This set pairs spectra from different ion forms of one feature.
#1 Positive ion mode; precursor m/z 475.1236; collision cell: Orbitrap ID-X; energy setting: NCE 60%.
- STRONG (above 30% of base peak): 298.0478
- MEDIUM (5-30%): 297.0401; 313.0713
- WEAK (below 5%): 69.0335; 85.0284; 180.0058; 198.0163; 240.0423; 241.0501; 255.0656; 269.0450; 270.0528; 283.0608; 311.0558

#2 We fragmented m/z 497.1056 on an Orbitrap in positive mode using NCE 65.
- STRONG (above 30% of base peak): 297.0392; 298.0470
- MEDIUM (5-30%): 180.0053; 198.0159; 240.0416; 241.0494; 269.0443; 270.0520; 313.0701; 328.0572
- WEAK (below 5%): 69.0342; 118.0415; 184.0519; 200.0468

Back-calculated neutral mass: 474.1163 from 475.1236 as [M+H]+, 474.1164 from 497.1056 as [M+Na]+.
What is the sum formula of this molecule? C23H22O11
Major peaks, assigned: from the [M+H]+ precursor, 313.0713 C17H13O6+, 311.0558 C17H11O6+, 298.0478 C16H10O6+, 297.0401 C16H9O6+, 270.0528 C15H10O5+
What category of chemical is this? Isoflavonoid O-glycosides
Deduced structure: COc1c2c(cc3occ(-c4ccc(OC5OC(CO)C(O)C(O)C5O)cc4)c(=O)c13)OCO2
What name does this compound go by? 5-Methoxy-4'-(beta-D-glucopyranosyloxy)-6,7-(methylenedioxy)isoflavone
